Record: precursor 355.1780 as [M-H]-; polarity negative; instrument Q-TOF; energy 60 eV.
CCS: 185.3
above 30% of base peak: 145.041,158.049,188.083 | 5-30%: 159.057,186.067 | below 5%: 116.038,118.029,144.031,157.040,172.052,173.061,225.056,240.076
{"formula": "C19H24N4O3", "smiles": "c1ccc2c(=O)[nH]c(CN(C)C(=O)C3CCCN(C(=O)CC)C3)nc2c1", "name": "N-methyl-N-[(4-oxo-3,4-dihydroquinazolin-2-yl)methyl]-1-propanoylpiperidine-3-carboxamide"}
